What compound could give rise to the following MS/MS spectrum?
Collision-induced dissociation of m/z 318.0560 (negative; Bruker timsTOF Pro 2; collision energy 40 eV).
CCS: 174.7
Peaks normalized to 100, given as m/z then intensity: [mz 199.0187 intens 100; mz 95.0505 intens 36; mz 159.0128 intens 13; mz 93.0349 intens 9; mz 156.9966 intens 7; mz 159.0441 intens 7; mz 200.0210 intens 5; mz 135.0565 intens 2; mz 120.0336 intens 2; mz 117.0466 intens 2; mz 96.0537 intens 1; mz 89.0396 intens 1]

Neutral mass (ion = [M-H]-): 318.0560 + 1.0073 = 319.0633 Da.
Of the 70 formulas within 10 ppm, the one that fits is C14H13N3O4S (+1.9 ppm, RDBE 10).
Given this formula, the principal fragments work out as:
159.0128 C6H7O3S-, loss of C8H5N3O
156.9966 C6H5O3S-, loss of C8H7N3O
95.0505 C6H7O-, loss of C8H5N3O3S
93.0349 C6H5O-, loss of C8H7N3O3S
These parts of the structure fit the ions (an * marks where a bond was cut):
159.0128 *S(=O)(=O)c1cc(C)oc1C
156.9966 *S(=O)(=O)c1cc(C)oc1C
95.0505 *c1cc(C)oc1C
93.0349 *c1cc(C)oc1C
The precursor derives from 2,5-dimethyl-N-(5-phenyl-1,3,4-oxadiazol-2-yl)furan-3-sulfonamide (C14H13N3O4S), SMILES c1(-c2ccccc2)nnc(NS(=O)(=O)c2cc(C)oc2C)o1.
